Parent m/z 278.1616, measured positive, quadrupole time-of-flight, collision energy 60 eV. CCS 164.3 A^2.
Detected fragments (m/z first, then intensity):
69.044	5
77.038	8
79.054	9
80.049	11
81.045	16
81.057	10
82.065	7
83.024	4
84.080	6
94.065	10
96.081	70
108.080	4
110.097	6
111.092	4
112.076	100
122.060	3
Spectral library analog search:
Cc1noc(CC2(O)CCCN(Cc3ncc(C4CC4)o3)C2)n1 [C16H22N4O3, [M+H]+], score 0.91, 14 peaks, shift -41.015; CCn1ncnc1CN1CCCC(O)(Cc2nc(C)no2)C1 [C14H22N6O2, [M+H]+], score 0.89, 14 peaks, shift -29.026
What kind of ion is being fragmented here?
[M+H]+
Determine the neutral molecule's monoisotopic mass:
277.1539
State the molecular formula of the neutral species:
C13H19N5O2
Major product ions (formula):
112.076 C6H10NO+; 96.081 C6H10N+; 94.065 C6H8N+; 81.045 C4H5N2+; 80.049 C5H6N+
Which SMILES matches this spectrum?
Cc1noc(CC2(O)CCCN(Cc3ncc[nH]3)C2)n1
Q: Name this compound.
1-[(1H-imidazol-2-yl)methyl]-3-[(3-methyl-1,2,4-oxadiazol-5-yl)methyl]piperidin-3-ol
